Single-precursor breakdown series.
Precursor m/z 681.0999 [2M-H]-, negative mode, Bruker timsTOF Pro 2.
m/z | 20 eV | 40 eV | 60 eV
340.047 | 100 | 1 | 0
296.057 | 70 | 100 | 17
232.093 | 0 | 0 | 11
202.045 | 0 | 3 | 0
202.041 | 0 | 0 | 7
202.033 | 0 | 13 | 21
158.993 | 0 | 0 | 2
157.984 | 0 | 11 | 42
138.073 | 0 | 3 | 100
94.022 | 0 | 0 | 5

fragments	157.984 C6H3FO2S-; 138.073 C8H9FN-
formula	C15H13F2NO4S
smiles	CCN(c1cccc(F)c1)S(=O)(=O)c1ccc(F)c(C(=O)O)c1
